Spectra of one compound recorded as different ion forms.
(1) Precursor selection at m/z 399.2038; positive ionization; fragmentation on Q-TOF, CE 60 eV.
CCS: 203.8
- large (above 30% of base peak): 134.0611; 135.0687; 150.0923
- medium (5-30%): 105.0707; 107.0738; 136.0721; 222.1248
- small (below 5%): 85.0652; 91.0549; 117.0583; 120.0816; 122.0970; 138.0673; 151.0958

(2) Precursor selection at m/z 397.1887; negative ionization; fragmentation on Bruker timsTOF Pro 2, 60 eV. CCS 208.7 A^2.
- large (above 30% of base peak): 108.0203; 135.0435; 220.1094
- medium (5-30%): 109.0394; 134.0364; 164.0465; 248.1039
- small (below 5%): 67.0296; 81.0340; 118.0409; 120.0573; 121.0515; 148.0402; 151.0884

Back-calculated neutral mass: 398.1965 from 399.2038 as [M+H]+; 398.1960 from 397.1887 as [M-H]-.
- Which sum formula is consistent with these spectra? C21H26N4O4
- Product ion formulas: from the [M+H]+ precursor, 222.1248 C11H16N3O2+; 150.0923 C9H12NO+; 134.0611 C8H8NO+; 107.0738 C7H9N+; 105.0707 C8H9+
- Putative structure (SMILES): COc1ccc(C)cc1N1CC(C(=O)Nc2cnn(CC3CCCO3)c2)CC1=O
